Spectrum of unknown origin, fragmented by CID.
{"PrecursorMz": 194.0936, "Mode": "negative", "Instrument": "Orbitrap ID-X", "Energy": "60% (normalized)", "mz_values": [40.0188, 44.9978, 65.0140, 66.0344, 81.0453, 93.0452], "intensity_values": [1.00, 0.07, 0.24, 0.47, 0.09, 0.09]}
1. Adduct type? [M-H]-
2. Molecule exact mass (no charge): 195.1008
3. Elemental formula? C9H13N3O2
4. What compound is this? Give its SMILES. CN1CCCC1c1cc(C(=O)O)n[nH]1
